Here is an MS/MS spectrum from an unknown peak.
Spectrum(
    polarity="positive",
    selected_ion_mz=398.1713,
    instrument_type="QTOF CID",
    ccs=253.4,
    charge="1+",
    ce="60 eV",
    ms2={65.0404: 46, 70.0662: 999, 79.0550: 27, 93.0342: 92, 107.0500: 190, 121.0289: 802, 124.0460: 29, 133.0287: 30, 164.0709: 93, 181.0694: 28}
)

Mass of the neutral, [M+H]+ basis: 398.1713 - 1.0073 = 397.1640 Da
Formula: C21H23N3O5, +0.6 ppm, RDBE 12 (one of 108 candidates at 10 ppm).
Product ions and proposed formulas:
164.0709 C9H10NO2+, loss of C12H14N2O3
133.0287 C8H5O2+, loss of C13H19N3O3
121.0289 C7H5O2+, loss of C14H19N3O3
107.0500 C7H7O+, loss of C14H17N3O4
93.0342 C6H5O+, loss of C15H19N3O4
70.0662 C4H8N+, loss of C17H16N2O5; pyrrolinium (proline/pyrrolidine immonium)
65.0404 C5H5+, loss of C16H19N3O5
Record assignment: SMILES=NC(=O)COc1cccc(CNC(=O)C2CCCN2C(=O)c2ccccc2O)c1; formula=C21H23N3O5
